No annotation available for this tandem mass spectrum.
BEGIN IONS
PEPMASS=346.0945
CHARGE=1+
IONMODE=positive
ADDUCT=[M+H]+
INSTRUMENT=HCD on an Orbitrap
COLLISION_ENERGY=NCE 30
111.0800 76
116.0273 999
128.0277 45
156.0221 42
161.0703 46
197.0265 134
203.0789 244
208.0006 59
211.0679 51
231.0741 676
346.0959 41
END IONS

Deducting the [M+H]+ adduct from the precursor gives 346.0945 - 1.0073 = 345.0872 Da.
Formula: C13H14F3N5OS, +0.3 ppm, RDBE 8 (one of 43 candidates at 5 ppm).
Fragment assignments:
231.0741 C10H10F3N2O+, loss of C3H5N3S
211.0679 C10H9F2N2O+, loss of C3H6FN3S
203.0789 C9H10F3N2+, loss of C4H5N3OS
161.0703 C9H9N2O+, loss of C4H6F3N3S
156.0221 C5H6N3OS+, loss of C8H9F3N2
128.0277 C4H6N3S+, loss of C9H9F3N2O
116.0273 C3H6N3S+, loss of C10H9F3N2O
Assigned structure Cc1nnc(NC(=O)Cn2nc(C(F)(F)F)c3c2CCCC3)s1; molecular formula C13H14F3N5OS.
